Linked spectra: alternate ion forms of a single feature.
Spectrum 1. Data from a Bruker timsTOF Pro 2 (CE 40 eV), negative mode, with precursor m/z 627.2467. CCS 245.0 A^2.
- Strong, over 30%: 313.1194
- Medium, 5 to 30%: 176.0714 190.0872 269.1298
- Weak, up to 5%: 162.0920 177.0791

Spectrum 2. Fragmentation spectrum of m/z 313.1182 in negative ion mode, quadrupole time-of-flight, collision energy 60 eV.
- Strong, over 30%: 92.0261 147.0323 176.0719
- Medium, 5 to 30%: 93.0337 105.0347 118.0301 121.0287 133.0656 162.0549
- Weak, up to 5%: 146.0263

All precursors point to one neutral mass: 314.1270 from 627.2467 as [2M-H]-; 314.1255 from 313.1182 as [M-H]-.
{"formula": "C17H18N2O4", "fragments": "from the [2M-H]- precursor, 313.1194 C17H17N2O4-, 269.1298 C16H17N2O2-, 190.0872 C11H12NO2-, 176.0714 C10H10NO2-", "smiles": "CCC(NC(=O)c1cccc(OCc2cccnc2)c1)C(=O)O"}
